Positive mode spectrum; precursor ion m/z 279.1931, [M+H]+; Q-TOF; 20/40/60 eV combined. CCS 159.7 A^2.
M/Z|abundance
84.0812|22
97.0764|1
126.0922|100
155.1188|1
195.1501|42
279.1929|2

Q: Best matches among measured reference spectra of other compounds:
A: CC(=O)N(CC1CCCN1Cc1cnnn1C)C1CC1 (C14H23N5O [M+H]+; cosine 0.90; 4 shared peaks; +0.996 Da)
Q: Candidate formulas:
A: C15H25F3O (+0.3 ppm), C13H22N6O (+1.1 ppm), C15H28F2S (-7.7 ppm), C17H26O3 (-8.5 ppm); 11 CHNOPSFCl formulas within 10 ppm
Q: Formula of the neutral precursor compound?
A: C13H22N6O
Q: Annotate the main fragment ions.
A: 195.1501 C11H19N2O+, 126.0922 C7H12NO+, 84.0812 C5H10N+
Q: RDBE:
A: 6
Q: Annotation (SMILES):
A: n1nnc(CN2CCCC2CN(C(C)=O)C2CC2)n1C
